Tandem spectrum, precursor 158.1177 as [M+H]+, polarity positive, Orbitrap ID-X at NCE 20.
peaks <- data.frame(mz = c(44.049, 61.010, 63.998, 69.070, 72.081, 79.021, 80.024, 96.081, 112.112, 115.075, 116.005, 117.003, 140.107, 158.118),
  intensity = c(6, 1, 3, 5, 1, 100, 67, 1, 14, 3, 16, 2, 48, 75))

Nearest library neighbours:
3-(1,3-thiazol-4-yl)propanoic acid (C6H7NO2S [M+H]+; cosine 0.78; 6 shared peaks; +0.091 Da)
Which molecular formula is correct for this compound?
C8H15NO2
Canonical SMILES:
CC1CCC(C(=O)O)C(C)N1
